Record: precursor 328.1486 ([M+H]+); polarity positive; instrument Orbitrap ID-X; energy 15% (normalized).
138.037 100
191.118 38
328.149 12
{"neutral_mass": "327.1405", "formula": "C18H21N3OS", "fragments": "191.118 C11H15N2O+, 138.037 C7H8NS+", "smiles": "O=C1CN(Cc2nc3c(s2)CCC3)CCN1Cc1ccccc1"}
